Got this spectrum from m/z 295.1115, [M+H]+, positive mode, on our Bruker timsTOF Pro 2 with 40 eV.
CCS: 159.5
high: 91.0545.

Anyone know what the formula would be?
C14H18N2O3S
What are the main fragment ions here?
91.0545 C7H7+
Key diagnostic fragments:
91.0545 = benzyl/tropylium
Top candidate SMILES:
CC(C)c1noc(C(C)S(=O)(=O)Cc2ccccc2)n1
What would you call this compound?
5-(1-phenylmethanesulfonylethyl)-3-(propan-2-yl)-1,2,4-oxadiazole
